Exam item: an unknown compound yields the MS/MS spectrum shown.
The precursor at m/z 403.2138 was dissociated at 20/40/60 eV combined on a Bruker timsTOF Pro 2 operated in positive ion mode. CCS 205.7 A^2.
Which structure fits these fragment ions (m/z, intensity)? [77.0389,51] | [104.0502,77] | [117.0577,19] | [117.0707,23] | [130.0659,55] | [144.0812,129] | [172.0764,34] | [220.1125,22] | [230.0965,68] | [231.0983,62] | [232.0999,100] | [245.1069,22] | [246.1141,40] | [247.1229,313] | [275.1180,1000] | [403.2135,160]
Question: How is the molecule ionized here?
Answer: [M+H]+
Question: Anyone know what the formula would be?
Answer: C24H26N4O2
Question: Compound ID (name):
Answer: 1-[3-(2,4-dimethylphenyl)-1-phenyl-1H-pyrazole-4-carbonyl]piperidine-4-carboxamide
Question: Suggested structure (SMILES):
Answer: c1cc(C)cc(C)c1-c1nn(-c2ccccc2)cc1C(=O)N1CCC(C(N)=O)CC1
